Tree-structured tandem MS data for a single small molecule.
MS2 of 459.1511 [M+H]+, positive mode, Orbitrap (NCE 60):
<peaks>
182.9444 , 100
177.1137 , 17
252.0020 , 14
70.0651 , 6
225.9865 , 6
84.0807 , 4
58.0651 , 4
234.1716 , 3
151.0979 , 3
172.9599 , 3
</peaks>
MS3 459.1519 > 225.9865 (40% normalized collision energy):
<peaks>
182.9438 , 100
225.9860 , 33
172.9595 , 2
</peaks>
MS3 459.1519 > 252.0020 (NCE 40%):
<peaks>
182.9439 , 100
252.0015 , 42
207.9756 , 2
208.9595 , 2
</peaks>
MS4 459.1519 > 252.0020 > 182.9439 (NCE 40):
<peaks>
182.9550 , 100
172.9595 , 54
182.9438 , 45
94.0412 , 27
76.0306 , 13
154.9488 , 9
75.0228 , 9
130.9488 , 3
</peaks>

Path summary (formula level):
C21H28BrN6O+ -(C12H19N5)-> C9H9BrNO+
C21H28BrN6O+ -(C10H17N5)-> C11H11BrNO+ -(C4H7N)-> C7H4BrO+
1. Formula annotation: C21H27BrN6O
2. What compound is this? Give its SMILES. Cc1cc(N2CCN(C)CC2)nc(N2CCN(C(=O)c3ccc(Br)cc3)CC2)n1
